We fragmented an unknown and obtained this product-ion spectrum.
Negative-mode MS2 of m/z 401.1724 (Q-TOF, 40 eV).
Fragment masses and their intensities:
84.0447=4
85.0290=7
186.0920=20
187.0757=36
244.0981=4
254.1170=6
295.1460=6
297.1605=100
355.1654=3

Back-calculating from [M+HCOO]-, 401.1724 - 44.9982 yields a neutral mass of 356.1742 Da.
Formula: C20H24N2O4, +1.7 ppm, RDBE 10 (one of 61 candidates at 10 ppm).
So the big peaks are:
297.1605 C18H21N2O2-, loss of C3H4O4
295.1460 C18H19N2O2-, loss of C3H6O4
187.0757 C12H11O2-, loss of C9H14N2O4
186.0920 C12H12NO-, loss of C9H13NO5
85.0290 C4H5O2-, loss of C17H20N2O4
Cleavage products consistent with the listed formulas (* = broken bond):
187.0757 *Oc1ccc2oc3c(c2c1)CCCC3
Formula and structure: C20H24N2O4; O=C(COc1ccc2oc3c(c2c1)CCCC3)NCCNC(=O)C1CC1
